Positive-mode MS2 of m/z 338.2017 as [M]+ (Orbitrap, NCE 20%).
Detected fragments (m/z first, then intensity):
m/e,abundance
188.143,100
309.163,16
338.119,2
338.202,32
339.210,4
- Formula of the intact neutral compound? C18H30N2O2S
- Top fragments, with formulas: 309.163 C16H25N2O2S+, 188.143 C13H18N+
- What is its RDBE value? 5
- Structural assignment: CCCN1CCCc2cc(CCNS(=O)(=O)CC(C)C)ccc21
